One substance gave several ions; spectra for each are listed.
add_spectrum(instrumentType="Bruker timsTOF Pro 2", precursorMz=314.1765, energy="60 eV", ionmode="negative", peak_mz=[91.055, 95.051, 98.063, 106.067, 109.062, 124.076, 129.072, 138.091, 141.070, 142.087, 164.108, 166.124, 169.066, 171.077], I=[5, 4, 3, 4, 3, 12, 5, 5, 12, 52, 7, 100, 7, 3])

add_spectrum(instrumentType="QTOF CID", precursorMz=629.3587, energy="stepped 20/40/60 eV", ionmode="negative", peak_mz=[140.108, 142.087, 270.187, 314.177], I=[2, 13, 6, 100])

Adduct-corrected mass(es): 315.1838 from 314.1765 as [M-H]-; 315.1830 from 629.3587 as [2M-H]-.
Formula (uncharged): C19H25NO3. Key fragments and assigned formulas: from the [2M-H]- precursor, 314.177 C19H24NO3-, 270.187 C18H24NO-, 142.087 C7H12NO2-. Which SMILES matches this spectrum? CC1CN(C(=O)CC2CCc3ccccc3C2)CCC1C(=O)O.
